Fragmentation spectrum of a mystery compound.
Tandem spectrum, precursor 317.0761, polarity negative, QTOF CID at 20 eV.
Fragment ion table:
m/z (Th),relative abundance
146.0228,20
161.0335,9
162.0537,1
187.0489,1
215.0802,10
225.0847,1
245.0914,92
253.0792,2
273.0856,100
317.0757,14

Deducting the [M-H]- adduct from the precursor gives 317.0761 + 1.0073 = 318.0834 Da.
Of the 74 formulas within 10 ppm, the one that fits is C13H13F3N2O4 (+2.0 ppm, RDBE 7).
Candidate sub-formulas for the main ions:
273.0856 C12H12F3N2O2-, loss of carbon dioxide (CO2)
245.0914 C11H12F3N2O-, loss of C2O3
215.0802 C10H10F3N2-, loss of C3H2O4
161.0335 C6H4F3N2-, loss of C7H8O4
146.0228 C6H3F3N-, loss of C7H9NO4
Record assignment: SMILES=O=C(NC1(C(=O)O)CCOCC1)c1ccc(C(F)(F)F)cn1; formula=C13H13F3N2O4
